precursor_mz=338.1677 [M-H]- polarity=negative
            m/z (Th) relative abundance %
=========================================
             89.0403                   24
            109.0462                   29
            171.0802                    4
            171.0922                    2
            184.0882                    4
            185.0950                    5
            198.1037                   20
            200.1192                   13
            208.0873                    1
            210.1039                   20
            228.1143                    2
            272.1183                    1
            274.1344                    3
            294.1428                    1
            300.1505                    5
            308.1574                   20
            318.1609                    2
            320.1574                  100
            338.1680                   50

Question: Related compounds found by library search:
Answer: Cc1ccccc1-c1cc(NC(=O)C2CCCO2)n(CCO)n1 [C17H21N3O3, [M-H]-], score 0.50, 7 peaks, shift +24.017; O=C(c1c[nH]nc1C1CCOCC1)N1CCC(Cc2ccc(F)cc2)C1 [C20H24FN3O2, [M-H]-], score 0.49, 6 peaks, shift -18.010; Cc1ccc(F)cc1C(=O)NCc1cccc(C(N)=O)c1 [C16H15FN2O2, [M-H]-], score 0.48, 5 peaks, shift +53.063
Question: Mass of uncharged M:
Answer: 339.1747
Question: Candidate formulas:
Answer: C12H24ClF2N7 (0.0 ppm), C20H22FN3O (+0.8 ppm), C16H31Cl2NO2 (+5.3 ppm); 30 CHNOPSFCl formulas within 10 ppm
Question: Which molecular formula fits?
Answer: C20H22FN3O
Question: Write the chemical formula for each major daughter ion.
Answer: 320.1574 C20H19FN3-, 210.1039 C13H12N3-, 109.0462 C7H6F-
Question: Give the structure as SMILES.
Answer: Cc1ccccc1-c1cc(NCc2cccc(C)c2F)n(CCO)n1
Question: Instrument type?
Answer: Bruker timsTOF Pro 2
Question: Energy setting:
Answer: stepped 20/40/60 eV
Question: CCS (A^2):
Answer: 189.4
